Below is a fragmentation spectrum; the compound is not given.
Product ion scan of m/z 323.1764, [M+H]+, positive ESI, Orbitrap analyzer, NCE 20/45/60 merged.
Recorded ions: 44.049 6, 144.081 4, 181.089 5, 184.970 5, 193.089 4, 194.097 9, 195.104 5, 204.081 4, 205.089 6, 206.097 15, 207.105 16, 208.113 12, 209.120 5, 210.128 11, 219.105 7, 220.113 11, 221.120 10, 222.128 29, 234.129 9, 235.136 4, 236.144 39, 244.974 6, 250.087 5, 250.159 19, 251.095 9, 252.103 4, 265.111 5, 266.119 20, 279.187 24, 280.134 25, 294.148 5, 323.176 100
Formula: C20H22N2O2
Name: Apovincaminic acid
Smiles: CCC12C=C(C(=O)O)n3c4c(c5ccccc53)CCN(CCC1)C42
